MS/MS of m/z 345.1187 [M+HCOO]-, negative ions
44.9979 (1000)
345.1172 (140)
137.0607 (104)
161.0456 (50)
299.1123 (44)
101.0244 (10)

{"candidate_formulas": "C12H22F2O4S (-0.6 ppm), C8H21FN6OS2 (+0.9 ppm), C14H20O7 (-1.4 ppm), C15H24O2S2 (-4.2 ppm); 19 CHNOPSFCl formulas within 5 ppm", "formula": "C14H20O7", "fragments": "299.1123 C14H19O7-; 161.0456 C6H9O5-; 137.0607 C8H9O2-; 44.9979 CHO2-", "neutral_losses": "CH2O2 (formic acid from the adduct) to 299.1123", "np_class": "Shikimates and Phenylpropanoids; Phenylethanoids (C6-C2)", "smiles": "OCCc1ccc(OC2OC(CO)C(O)C(O)C2O)cc1", "name": "Icariside D2", "reported_from": "Rhodiola crenulata", "instrument": "Orbitrap ID-X", "collision_energy": "stepped or merged NCE 15/20/60"}
